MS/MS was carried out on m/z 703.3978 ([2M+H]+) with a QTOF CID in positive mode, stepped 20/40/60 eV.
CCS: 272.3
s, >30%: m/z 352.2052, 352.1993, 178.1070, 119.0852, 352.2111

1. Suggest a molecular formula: C21H25N3O2
2. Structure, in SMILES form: CCc1ccccc1CC(=O)NCC1CC(=O)N(C)C1c1cccnc1
